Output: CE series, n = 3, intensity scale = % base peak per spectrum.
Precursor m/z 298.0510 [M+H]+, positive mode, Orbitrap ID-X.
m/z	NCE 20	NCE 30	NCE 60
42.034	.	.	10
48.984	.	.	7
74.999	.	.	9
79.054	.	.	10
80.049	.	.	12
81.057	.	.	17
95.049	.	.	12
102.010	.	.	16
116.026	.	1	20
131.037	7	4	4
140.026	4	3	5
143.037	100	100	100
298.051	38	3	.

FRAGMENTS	143.037 C6H8ClN2+; 80.049 C5H6N+
FORMULA	C13H13Cl2N3O
SMILES	Cc1nn(CC(=O)Nc2ccccc2Cl)c(C)c1Cl
